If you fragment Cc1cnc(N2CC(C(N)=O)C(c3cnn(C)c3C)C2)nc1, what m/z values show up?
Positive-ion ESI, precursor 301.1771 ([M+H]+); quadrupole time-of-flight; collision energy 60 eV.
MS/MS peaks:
strong (>30%): 134.0725 [C7H8N3+] 122.0726 [C6H8N3+] 121.0772 [C7H9N2+] 109.0768 [C6H9N2+] 93.0456 [C5H5N2+]
medium (5-30%): 226.1098 [C12H12N5+] 133.0769 [C8H9N2+] 95.0610 [C5H7N2+]
CCS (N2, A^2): 173.9
